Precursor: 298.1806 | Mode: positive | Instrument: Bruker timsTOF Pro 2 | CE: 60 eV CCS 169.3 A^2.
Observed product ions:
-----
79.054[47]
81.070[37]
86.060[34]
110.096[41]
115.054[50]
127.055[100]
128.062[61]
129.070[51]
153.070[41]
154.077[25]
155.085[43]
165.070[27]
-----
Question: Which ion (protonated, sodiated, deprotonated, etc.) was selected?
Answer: [M+H]+
Question: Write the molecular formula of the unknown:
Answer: C19H23NO2
Question: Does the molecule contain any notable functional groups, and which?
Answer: alcohol; tertiary amine; benzene ring; piperidine
Question: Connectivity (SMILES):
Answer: OC(COc1cccc2ccccc12)CN1CCC2CC2C1
